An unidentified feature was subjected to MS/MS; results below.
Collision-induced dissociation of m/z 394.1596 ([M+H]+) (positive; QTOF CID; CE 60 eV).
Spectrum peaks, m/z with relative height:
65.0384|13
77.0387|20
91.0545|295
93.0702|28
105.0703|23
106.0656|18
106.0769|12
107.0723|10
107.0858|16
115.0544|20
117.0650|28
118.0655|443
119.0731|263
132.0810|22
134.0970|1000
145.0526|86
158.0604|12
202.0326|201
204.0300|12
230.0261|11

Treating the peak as [M+H]+ leaves a neutral of 394.1596 - 1.0073 = 393.1523 Da.
Searched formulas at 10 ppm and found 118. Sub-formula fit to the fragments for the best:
C17H18F3N7O -0.4 ppm, 100%
C11H20FN9O6 +0.7 ppm, 100%
C15H23N9S2 +1.4 ppm, 100%
C22H23N3O2S +3.1 ppm, 100%
C18H23N3O7 -3.2 ppm, 100%
Coverage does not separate C22H23N3O2S from C15H23N9S2; the formula is C22H23N3O2S (+3.1 ppm, RDBE 13).
Major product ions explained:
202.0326 C11H8NOS+, loss of C11H16N2O
134.0970 C9H12N+, loss of C13H12N2O2S
119.0731 C8H9N+, loss of C14H15N2O2S
118.0655 C8H8N+, loss of C14H16N2O2S
91.0545 C7H7+, loss of C15H17N3O2S; benzyl/tropylium
Fragment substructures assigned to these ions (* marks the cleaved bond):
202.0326 *c1cnc(-c2ccc3c(c2)CCO3)s1
134.0970 *Cc1ccccc1N(C)C
119.0731 *c1ccccc1N(C)C
118.0655 *c1ccccc1N(C)C
Record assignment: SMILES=CN(C)c1ccccc1CN(C)C(=O)c1cnc(-c2ccc3c(c2)CCO3)s1; formula=C22H23N3O2S
